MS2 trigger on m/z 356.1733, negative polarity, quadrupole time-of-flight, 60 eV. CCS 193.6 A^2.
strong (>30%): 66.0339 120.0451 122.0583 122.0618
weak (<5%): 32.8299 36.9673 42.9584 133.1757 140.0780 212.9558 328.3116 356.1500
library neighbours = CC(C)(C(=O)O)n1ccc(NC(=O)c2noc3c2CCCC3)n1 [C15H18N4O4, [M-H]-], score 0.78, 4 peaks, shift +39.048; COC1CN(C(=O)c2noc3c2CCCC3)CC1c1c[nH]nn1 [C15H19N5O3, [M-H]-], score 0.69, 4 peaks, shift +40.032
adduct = [M-H]-
candidate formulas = C17H31Cl2F2N (+1.2 ppm), C18H23N5O3 (+1.4 ppm), C15H29F2NO4S (+5.7 ppm); 46 CHNOPSFCl formulas within 10 ppm
formula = C18H23N5O3
smiles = COC1CC(c2nc(C3CC3)n[nH]2)N(C(=O)c2noc3c2CCCC3)C1
